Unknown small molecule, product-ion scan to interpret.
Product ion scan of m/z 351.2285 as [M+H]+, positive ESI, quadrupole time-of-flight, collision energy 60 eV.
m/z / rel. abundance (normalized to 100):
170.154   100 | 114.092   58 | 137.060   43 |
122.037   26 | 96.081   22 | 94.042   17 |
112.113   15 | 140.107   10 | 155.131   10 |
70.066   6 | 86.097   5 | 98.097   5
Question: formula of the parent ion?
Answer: C19H31N2O4+
Question: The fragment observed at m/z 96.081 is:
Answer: C6H10N+
Question: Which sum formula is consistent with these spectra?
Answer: C19H30N2O4
Question: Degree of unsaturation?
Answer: 6
Question: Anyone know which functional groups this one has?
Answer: amide, phenol, methoxy, tertiary amine, benzene ring, morpholine
Question: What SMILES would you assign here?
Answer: COc1ccc(CNC(=O)C(C(C)C)N2CC(C)OC(C)C2)cc1O
Question: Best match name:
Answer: 2-(2,6-dimethylmorpholin-4-yl)-N-[(3-hydroxy-4-methoxyphenyl)methyl]-3-methylbutanamide
